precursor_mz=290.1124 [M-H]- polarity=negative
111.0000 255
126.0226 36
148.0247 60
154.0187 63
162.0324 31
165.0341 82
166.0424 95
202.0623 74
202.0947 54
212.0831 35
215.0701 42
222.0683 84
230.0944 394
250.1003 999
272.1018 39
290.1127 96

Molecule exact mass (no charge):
291.1195
Which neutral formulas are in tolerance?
C12H16F3N3O2 (+0.7 ppm), C9H18ClN7O2 (-4.7 ppm), C12H22ClN3OS (+8.5 ppm); 24 CHNOPSFCl formulas within 10 ppm
Predicted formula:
C12H16F3N3O2
For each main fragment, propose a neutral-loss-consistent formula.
272.1018 C12H13F3N3O-, 250.1003 C12H13FN3O2-, 230.0944 C12H12N3O2-, 222.0683 C10H9FN3O2-, 166.0424 C7H5FN3O-, 148.0247 C5H3F3N2-
Neutral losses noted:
H2O (water) to 272.1018
Annotation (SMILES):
Cc1[nH]nc(C(F)(F)F)c1C(=O)N1CCCC(C)(O)C1
MS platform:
Bruker timsTOF Pro 2
Energy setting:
40 eV
CCS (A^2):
158.5
